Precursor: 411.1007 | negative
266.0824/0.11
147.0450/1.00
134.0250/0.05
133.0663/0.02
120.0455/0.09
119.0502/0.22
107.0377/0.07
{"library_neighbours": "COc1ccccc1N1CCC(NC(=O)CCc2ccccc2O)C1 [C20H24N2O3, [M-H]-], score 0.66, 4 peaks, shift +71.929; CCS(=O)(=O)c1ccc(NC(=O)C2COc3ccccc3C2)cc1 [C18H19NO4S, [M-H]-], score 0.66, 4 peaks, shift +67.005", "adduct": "[M+HCOO]-", "neutral_mass": "366.1038", "formula": "C20H18N2O3S", "smiles": "O=C(Nc1cccc(OCc2cscn2)c1)C1COc2ccccc2C1", "name": "N-{3-[(1,3-thiazol-4-yl)methoxy]phenyl}-3,4-dihydro-2H-1-benzopyran-3-carboxamide", "instrument": "Bruker timsTOF Pro 2", "collision_energy": "40 eV", "ccs": "199.6"}
